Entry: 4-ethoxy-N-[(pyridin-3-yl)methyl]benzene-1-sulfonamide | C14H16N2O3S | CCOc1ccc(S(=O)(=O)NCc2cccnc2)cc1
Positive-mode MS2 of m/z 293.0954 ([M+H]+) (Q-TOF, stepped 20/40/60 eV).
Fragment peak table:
[293.0960, 100%] [107.0607, 65%] [79.0417, 42%] [80.0495, 20%] [92.0495, 7%] [93.0571, 4%] [185.0275, 3%] [121.0651, 2%] [265.0639, 2%]
Collision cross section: 173.4
